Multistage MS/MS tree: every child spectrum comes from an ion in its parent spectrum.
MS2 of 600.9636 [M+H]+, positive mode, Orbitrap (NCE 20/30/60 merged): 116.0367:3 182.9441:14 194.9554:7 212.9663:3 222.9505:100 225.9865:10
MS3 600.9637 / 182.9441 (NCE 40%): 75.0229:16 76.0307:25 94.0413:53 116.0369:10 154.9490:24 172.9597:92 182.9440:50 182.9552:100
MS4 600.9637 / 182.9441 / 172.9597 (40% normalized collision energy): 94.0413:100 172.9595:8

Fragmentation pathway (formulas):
C25H20Br2ClN4O2+, minus C18H16BrClN4O gives C7H4BrO+
FORMULA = C25H19Br2ClN4O2
SMILES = O=C(c1cnn2cc(Br)ccc12)N1CCN(C(=O)c2ccc(Br)cc2)C(c2ccc(Cl)cc2)C1
NAME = eIF4A3-IN-2
